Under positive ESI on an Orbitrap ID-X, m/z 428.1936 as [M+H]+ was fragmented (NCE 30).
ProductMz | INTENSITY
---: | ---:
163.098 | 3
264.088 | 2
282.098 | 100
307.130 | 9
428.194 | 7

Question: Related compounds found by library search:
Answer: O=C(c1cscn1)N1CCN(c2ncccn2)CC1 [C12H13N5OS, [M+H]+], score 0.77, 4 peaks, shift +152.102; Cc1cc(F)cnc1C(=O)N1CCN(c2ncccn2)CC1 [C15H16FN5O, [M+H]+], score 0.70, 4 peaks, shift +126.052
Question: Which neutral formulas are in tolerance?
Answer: C23H35Cl2NS (-0.9 ppm), C22H21N9O (-1.4 ppm), C13H30ClN9O3S (-4.1 ppm), C16H34ClN5O2S2 (+4.9 ppm); 63 CHNOPSFCl formulas within 5 ppm
Question: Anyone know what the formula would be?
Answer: C22H21N9O
Question: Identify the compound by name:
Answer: N-PHENYL-6-{4-[4-(PYRIMIDIN-2-YL)PIPERAZINE-1-CARBONYL]-1H-IMIDAZOL-1-YL}PYRIMIDIN-4-AMINE
Question: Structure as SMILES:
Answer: c1ccc(Nc2cc(-n3cnc(C(=O)N4CCN(c5ncccn5)CC4)c3)ncn2)cc1
